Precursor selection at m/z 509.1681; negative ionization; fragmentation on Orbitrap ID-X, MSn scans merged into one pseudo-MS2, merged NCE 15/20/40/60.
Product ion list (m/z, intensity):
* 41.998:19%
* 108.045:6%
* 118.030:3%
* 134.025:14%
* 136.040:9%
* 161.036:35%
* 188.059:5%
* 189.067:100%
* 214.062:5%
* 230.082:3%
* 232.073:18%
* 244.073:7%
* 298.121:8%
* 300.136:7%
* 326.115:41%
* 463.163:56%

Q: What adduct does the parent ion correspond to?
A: [M+HCOO]-
Q: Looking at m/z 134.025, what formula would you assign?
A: C7H4NO2-
Q: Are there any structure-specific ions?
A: 41.998 = cyanate
Q: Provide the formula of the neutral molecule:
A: C24H24N4O6
Q: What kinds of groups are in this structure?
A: amide, benzene ring, piperidine, pyrimidine
Q: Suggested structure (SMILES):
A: CCn1c(=O)[nH]c2cc(C(=O)N3CCC(C(=O)Nc4ccc5c(c4)OCO5)CC3)ccc2c1=O
